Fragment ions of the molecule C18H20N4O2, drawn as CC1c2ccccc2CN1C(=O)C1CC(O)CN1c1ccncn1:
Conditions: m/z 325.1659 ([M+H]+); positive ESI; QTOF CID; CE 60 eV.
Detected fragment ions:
80.0371 26
91.0548 4
93.0453 5
94.0530 16
108.0564 4
109.0640 4
117.0707 5
120.0561 100
121.0636 56
122.0713 10
146.0713 7
164.0832 5
Ion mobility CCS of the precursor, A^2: 180.2
